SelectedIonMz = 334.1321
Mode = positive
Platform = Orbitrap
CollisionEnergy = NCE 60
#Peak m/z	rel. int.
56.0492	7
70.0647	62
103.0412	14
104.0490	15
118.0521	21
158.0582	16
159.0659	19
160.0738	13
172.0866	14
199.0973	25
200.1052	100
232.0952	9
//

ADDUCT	[M+H]+
FORMULA	C15H19N5O2S
NAME	N-(prop-2-en-1-yl)-5-[3-(pyrrolidine-1-sulfonyl)phenyl]-4H-1,2,4-triazol-3-amine
SMILES	C=CCNc1n[nH]c(-c2cccc(S(=O)(=O)N3CCCC3)c2)n1
